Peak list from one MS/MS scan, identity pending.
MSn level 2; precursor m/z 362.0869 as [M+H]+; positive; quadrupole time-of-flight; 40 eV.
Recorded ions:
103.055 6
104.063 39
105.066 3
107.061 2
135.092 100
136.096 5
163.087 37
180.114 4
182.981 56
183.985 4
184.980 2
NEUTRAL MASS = 361.0790
PRECURSOR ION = C17H21BrN3O+
FRAGMENTS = 182.981 C8H8Br+, 135.092 C8H11N2+, 104.063 C8H8+
FORMULA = C17H20BrN3O
RDBE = 9
GROUPS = amide, benzene ring, pyrazole, aryl bromide
NAME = N-[1-(2-bromophenyl)ethyl]-2-(4,5,6,7-tetrahydro-1H-indazol-3-yl)acetamide
SMILES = c1cccc(C(C)NC(=O)Cc2n[nH]c3c2CCCC3)c1Br
